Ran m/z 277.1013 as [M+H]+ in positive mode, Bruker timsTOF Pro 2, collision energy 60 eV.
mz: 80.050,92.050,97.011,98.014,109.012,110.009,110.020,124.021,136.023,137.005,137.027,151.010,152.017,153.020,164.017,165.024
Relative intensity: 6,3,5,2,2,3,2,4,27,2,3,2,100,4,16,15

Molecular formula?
C14H16N2O2S
2D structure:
O=C(Cn1ccc(=O)c2sccc21)NCC1CCC1
